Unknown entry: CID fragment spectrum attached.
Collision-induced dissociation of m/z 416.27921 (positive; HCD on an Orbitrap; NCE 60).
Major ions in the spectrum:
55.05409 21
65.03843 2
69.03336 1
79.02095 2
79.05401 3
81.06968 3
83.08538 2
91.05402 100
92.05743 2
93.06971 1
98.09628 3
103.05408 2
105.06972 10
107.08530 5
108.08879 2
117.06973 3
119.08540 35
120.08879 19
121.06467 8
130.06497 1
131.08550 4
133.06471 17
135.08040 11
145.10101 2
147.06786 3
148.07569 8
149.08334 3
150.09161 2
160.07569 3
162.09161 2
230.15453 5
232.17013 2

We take [M+H]+, so the intact neutral weighs 416.27921 - 1.0073 = 415.2719 Da.
Candidates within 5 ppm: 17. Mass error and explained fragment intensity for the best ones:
C25H37NO4 -0.8 ppm, 92%
C18H37N7O2S -2.4 ppm, 89%
C18H34FN7O3 +2.9 ppm, 90%
The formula C25H37NO4 best accounts for the observed fragments, at -0.8 ppm and RDBE 8.
Major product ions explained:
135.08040 C9H11O+, loss of C16H27NO3
133.06471 C9H9O+, loss of C16H29NO3
119.08540 C9H11+, loss of C16H27NO4
91.05402 C7H7+, loss of C18H31NO4; benzyl/tropylium
55.05409 C4H7+, loss of C21H31NO4
Parts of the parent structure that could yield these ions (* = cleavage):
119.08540 *CCCc1ccccc1
91.05402 *Cc1ccccc1
Pretty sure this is salmeterol, C25H37NO4, SMILES OCc1cc(C(O)CNCCCCCCOCCCCc2ccccc2)ccc1O.
